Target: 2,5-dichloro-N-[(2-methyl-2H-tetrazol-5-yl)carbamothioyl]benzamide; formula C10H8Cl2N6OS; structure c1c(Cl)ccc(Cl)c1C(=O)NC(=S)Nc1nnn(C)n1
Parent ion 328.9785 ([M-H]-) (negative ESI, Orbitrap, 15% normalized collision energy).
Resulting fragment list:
95.036:999 57.975:336[CNS-] 187.966:336 264.995:320 212.962:189 41.998:153[CNO-] 109.015:106 122.023:76
